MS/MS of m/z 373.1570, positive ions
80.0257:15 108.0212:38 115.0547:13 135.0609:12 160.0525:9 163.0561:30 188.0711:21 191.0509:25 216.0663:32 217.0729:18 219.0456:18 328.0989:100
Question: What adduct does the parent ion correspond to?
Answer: [M+H]+
Question: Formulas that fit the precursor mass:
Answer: C21H25O4P (+1.8 ppm), C14H29ClN2O5S (+3.1 ppm), C20H21FN2O4 (+3.2 ppm), C18H21FN6S (-9.5 ppm), C18H20F4N2O2 (+9.8 ppm); 98 CHNOPSFCl formulas within 10 ppm
Question: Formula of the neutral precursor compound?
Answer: C20H21FN2O4
Question: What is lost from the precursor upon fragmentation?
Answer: C2H7N (dimethylamine or ethylamine) to 328.0989
Question: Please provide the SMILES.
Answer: CN(C)C(CNC(=O)c1ccc(COc2ccc(F)cc2)o1)c1ccco1
Question: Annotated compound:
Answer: N-[2-(dimethylamino)-2-(furan-2-yl)ethyl]-5-[(4-fluorophenoxy)methyl]furan-2-carboxamide
Question: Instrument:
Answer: Bruker timsTOF Pro 2
Question: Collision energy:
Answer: stepped 20/40/60 eV
Question: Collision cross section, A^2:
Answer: 188.0
